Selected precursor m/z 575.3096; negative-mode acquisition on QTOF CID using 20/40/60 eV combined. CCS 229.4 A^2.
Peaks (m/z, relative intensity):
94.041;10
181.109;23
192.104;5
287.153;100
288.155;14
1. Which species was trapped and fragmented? [2M-H]-
2. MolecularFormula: C15H20N4O2
3. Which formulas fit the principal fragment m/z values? 287.153 C15H19N4O2-, 181.109 C8H13N4O-, 94.041 C4H4N3-
4. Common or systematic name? 3-(4-hydroxyphenyl)-2,2-dimethyl-N-[1-(1H-1,2,4-triazol-3-yl)ethyl]propanamide
5. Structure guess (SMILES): CC(NC(=O)C(C)(C)Cc1ccc(O)cc1)c1nc[nH]n1
